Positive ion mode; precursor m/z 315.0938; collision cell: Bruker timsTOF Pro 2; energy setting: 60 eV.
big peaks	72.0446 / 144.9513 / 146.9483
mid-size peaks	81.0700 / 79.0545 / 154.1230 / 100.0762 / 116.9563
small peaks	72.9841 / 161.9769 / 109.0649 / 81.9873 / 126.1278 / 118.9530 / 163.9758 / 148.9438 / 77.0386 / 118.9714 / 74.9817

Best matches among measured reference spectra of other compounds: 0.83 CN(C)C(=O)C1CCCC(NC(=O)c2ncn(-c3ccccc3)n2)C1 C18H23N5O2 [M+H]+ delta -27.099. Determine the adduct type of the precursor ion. [M+H]+. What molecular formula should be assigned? C14H19ClN2O2S. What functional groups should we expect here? amide; thiophene; aryl chloride. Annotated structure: C(=O)(C1CCCC(NC(=O)c2sccc2Cl)C1)N(C)C. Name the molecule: 3-chloro-N-[3-(dimethylcarbamoyl)cyclohexyl]thiophene-2-carboxamide.
